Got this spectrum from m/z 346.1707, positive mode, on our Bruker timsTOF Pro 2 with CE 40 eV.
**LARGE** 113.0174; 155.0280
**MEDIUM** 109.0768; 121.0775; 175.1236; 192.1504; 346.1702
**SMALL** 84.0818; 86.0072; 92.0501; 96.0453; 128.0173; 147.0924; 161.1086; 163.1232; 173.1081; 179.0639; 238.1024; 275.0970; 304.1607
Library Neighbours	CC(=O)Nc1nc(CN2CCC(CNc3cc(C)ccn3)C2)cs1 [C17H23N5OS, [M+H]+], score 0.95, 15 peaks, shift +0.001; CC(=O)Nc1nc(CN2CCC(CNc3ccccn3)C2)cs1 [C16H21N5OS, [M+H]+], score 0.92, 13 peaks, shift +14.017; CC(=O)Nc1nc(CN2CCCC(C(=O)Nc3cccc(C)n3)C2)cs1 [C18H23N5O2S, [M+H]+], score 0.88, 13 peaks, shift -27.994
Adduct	[M+H]+
Candidate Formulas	C17H23N5OS (+3.2 ppm), C14H19N9O2 (-8.0 ppm), C16H22F3N3O2 (-8.7 ppm), C11H28ClN5O3S (+9.5 ppm); 45 CHNOPSFCl formulas within 10 ppm
Formula	C17H23N5OS
Fragments	192.1504 C11H18N3+, 175.1236 C11H15N2+, 155.0280 C6H7N2OS+, 121.0775 C7H9N2+, 113.0174 C4H5N2S+
Smiles	CC(=O)Nc1nc(CN2CCC(CNc3cccc(C)n3)C2)cs1
